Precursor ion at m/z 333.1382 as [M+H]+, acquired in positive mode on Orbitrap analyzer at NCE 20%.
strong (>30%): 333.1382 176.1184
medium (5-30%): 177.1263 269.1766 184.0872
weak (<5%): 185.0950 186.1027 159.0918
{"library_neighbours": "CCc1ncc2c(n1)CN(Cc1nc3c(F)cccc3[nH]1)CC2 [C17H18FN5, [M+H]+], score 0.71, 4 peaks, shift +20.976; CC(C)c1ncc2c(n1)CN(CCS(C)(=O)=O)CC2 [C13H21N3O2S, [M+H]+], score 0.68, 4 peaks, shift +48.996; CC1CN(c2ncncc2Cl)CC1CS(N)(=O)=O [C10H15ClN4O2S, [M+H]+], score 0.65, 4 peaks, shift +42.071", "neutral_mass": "332.1307", "formula": "C16H20N4O2S", "fragments": "176.1184 C10H14N3+", "smiles": "c1(NS(=O)(=O)c2ccc(C)nc2)ccc(N2CCCCC2)nc1"}
